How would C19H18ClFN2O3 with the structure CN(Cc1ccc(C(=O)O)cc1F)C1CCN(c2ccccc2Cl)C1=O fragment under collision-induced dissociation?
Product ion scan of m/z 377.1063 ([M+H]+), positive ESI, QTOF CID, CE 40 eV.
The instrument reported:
Abundant: 153.036
Less abundant: 125.041,140.027,210.093
Low abundance: 223.064,292.054
